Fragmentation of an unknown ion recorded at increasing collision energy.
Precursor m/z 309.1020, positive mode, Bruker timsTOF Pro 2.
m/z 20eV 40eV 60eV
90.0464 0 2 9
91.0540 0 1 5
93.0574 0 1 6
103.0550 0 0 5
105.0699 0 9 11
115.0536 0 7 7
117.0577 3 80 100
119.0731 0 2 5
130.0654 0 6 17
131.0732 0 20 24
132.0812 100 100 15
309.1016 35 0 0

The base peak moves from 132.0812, C9H10N+, at the lowest energy to 117.0577, C8H7N+, at the highest.
1. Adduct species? [M+H]+
2. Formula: C13H16N4O3S
3. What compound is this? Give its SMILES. c1cc2c(cc1CNS(=O)(=O)c1c(N)noc1C)CNC2
4. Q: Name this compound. 3-amino-N-[(2,3-dihydro-1H-isoindol-5-yl)methyl]-5-methyl-1,2-oxazole-4-sulfonamide
